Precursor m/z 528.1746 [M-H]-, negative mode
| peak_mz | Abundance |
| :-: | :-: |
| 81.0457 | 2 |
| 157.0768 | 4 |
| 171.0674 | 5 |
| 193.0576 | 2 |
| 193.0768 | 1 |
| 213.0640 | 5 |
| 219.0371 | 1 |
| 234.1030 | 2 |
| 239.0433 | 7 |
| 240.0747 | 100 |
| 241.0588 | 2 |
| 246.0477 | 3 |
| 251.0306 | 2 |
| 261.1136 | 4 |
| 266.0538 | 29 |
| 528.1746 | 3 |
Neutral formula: C28H22F3N7O. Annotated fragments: 261.1136 C16H13N4-; 240.0747 C11H9F3N3-; 239.0433 C11H6F3N2O-; 213.0640 C10H8F3N2-; 171.0674 C9H7N4-; 157.0768 C10H9N2-. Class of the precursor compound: Benzene and substituted derivatives / Anilides. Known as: Nilotinib. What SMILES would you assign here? Cc1cn(-c2cc(NC(=O)c3ccc(C)c(Nc4nccc(-c5cccnc5)n4)c3)cc(C(F)(F)F)c2)cn1. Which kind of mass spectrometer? Orbitrap ID-X. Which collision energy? 60% (normalized).
